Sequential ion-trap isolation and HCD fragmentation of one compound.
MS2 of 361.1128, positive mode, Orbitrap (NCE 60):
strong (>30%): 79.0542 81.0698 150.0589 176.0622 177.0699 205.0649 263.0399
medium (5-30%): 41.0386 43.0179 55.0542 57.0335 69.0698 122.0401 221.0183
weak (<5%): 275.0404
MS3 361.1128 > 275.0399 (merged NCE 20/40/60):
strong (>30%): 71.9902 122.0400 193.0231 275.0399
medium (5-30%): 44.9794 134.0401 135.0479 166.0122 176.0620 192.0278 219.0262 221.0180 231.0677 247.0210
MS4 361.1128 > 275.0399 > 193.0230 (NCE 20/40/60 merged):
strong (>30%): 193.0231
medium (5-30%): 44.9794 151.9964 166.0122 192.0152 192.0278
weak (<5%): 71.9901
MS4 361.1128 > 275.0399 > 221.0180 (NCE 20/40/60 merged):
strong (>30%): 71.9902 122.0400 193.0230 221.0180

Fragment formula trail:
C17H18FN4O2S+ -(C5H10O)-> C12H8FN4OS+ -(C2H2N2)-> C10H6FN2OS+
ADDUCT	[M+H]+
FORMULA	C17H17FN4O2S
SMILES	O=c1c2nnc(SCC3CCCOC3)n2ccn1-c1ccc(F)cc1
